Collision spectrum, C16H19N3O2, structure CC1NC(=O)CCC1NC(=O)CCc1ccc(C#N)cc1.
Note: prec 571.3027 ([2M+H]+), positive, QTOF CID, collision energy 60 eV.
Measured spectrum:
70.0653|7
84.0811|3
85.0652|4
95.0497|3
111.0919|6
112.0763|100
113.0602|8
129.1020|27
130.0655|15
269.1293|14
286.1553|6
